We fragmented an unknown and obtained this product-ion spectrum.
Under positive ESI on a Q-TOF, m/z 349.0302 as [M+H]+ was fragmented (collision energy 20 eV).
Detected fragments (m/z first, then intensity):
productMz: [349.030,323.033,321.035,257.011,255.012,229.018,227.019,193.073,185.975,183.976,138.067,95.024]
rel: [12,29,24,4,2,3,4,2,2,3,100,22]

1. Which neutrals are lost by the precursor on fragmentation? CO (carbon monoxide) to 321.035
2. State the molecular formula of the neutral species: C14H13BrN4O2
3. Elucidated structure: O=C1NCCN(C(=O)c2cn[nH]c2)C1c1ccccc1Br
